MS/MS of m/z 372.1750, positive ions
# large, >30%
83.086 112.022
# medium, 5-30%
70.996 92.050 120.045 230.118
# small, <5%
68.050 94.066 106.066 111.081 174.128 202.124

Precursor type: [M+H]+
Possible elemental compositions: C15H20F3N7O (-1.1 ppm), C20H25N3O2S (+2.6 ppm), C16H25N3O7 (-4.1 ppm), C17H26F5NS (-7.8 ppm); 69 CHNOPSFCl formulas within 10 ppm
Q: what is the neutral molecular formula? C20H25N3O2S
Precursor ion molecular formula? C20H26N3O2S+
What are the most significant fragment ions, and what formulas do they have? 230.118 C14H16NO2+, 120.045 C7H6NO+, 112.022 C5H6NS+, 111.081 C7H11O+, 94.066 C6H8N+, 92.050 C6H6N+, 83.086 C6H11+
Connectivity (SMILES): CN(Cc1cnc(C)s1)C(=O)c1cccc(NC(=O)C2CCCCC2)c1
Instrument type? Bruker timsTOF Pro 2
CE: 60 eV
Collision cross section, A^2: 189.3
